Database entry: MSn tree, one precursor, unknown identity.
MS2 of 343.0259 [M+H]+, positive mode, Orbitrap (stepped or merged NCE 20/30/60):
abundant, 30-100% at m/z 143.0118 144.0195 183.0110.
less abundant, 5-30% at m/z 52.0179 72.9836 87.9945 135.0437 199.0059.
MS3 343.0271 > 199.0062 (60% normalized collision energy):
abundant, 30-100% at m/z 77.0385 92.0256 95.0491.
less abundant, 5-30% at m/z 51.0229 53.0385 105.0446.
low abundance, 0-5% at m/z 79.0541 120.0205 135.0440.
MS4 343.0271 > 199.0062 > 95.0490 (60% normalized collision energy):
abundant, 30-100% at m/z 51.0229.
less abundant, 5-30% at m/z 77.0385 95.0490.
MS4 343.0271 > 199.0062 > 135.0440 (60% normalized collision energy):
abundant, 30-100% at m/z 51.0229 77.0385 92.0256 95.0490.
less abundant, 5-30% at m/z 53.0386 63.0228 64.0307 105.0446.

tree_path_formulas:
C12H12ClN4O4S+ -(C4H5ClN4)-> C8H7O4S+ -(C2O3S)-> C6H7O+
C12H12ClN4O4S+ -(C4H5ClN4)-> C8H7O4S+ -(O2S)-> C8H7O2+
1. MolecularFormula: C12H11ClN4O4S
2. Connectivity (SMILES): COC(=O)c1ccccc1S(=O)(=O)NNc1ccc(Cl)nn1
